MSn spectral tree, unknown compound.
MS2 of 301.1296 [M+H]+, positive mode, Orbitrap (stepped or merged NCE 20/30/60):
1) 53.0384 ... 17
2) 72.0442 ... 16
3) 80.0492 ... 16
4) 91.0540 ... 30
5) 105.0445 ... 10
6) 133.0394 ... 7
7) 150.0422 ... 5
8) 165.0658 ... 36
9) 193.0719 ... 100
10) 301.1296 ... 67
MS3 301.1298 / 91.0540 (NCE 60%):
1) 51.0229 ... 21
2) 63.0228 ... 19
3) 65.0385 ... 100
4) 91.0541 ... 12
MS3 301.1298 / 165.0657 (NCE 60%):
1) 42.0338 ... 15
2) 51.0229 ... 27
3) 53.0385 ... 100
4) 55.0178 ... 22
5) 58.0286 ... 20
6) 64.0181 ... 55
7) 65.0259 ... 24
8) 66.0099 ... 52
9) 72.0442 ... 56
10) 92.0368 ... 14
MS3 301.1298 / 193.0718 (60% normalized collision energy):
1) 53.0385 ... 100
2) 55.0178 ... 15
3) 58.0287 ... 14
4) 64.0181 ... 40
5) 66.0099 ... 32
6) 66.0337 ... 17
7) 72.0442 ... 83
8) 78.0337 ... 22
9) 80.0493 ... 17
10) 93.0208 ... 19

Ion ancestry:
C15H17N4O3+, minus C8H10N4O3 gives C7H7+
C15H17N4O3+, minus C7H8O gives C8H9N4O2+
Assigned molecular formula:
C15H16N4O3
SMILES:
COc1nc(OC)c2c(COCc3ccccc3)[nH]nc2n1
